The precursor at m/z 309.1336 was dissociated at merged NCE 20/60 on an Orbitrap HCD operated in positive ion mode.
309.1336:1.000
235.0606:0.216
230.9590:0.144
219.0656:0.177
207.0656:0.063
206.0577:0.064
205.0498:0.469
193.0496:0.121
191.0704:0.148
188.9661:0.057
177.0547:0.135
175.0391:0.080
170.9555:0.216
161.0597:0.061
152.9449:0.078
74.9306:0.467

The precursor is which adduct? [M+H]+. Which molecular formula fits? C16H20O6. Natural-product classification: Shikimates and Phenylpropanoids / Coumarins. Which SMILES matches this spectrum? COc1cc2oc(=O)ccc2c(OC)c1CC(O)C(C)(C)O. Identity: Toddalolactone.
